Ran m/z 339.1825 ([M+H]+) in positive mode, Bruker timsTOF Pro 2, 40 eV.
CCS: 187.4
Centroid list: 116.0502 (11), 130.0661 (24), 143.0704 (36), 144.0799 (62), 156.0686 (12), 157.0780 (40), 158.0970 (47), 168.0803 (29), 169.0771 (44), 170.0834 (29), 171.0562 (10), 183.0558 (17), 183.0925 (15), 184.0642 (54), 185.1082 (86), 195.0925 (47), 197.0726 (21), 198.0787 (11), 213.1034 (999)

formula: C19H22N4O2
name: N-[(4,5-dimethyl-1,3-oxazol-2-yl)methyl]-1-phenyl-5-propyl-1H-pyrazole-4-carboxamide
smiles: CCCc1c(C(=O)NCc2nc(C)c(C)o2)cnn1-c1ccccc1
